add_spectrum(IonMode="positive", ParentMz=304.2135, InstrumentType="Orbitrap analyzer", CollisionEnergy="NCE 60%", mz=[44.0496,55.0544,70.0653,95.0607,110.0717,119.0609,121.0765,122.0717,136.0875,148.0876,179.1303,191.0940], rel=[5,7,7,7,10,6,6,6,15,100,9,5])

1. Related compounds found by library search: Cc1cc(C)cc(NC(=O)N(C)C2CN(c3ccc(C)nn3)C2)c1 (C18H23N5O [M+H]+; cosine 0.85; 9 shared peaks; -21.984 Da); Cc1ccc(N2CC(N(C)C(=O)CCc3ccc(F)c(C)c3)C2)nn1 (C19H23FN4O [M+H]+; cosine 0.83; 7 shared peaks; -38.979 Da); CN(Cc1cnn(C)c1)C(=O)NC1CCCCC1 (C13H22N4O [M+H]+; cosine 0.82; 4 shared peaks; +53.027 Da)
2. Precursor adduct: [M+H]+
3. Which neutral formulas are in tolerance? C16H25N5O (+1.0 ppm), C16H33NS2 (+2.6 ppm), C13H26FN5O2 (-2.7 ppm), C14H30N3O2P (-4.4 ppm)
4. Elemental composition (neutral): C16H25N5O
5. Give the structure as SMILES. Cc1ccc(N2CC(N(C)C(=O)NC3CCCCC3)C2)nn1
